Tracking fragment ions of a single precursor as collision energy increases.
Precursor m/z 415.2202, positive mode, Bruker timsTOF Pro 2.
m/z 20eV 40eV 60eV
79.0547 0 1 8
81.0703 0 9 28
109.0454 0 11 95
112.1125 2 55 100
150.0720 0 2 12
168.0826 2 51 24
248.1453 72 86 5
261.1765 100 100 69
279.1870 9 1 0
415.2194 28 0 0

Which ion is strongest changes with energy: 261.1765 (C16H22FN2+) at the low end, 112.1125 (C7H14N+) at the high end.
Q: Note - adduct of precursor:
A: [M+H]+
Q: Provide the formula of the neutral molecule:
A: C24H28F2N2O2
Q: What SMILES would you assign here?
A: CN(C(=O)Cc1cccc(F)c1)C1CCCCC1N(C)C(=O)Cc1cccc(F)c1
